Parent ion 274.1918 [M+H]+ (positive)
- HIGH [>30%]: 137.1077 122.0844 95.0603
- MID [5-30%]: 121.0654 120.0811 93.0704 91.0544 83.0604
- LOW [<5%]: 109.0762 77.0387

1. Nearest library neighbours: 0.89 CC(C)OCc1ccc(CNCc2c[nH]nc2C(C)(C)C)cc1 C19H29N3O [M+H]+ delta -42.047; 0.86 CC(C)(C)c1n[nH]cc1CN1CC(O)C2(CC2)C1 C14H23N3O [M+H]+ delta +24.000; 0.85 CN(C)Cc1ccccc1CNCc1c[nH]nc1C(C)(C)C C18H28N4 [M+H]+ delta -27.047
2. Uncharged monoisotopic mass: 273.1841
3. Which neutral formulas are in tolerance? C16H23N3O (+1.5 ppm), C13H24FN3O2 (-2.7 ppm), C14H28NO2P (-4.5 ppm), C11H23F4N3 (+6.3 ppm); 6 CHNOPSFCl formulas within 10 ppm
4. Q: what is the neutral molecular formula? C16H23N3O
5. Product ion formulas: 137.1077 C8H13N2+, 122.0844 C7H10N2+, 95.0603 C5H7N2+
6. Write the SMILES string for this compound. CC(C)(C)c1n[nH]cc1CNCc1ccccc1CO
7. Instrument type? Bruker timsTOF Pro 2
8. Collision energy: 40 eV
9. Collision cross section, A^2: 168.3
